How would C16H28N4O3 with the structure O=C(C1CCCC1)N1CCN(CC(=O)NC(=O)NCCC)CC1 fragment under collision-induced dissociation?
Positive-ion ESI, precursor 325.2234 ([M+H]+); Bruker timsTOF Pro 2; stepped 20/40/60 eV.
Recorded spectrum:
69.070 (22, C5H9+), 70.066 (4, C4H8N+), 84.069 (2, C4H8N2+), 97.065 (6, C6H9O+), 99.092 (42, C5H11N2+), 127.050 (2, C5H7N2O2+), 144.114 (7, C6H14N3O+), 170.093 (75, C7H12N3O2+), 240.170 (3, C12H22N3O2+), 266.150 (100, C13H20N3O3+), 325.223 (4, C16H29N4O3+)
CCS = 189.8
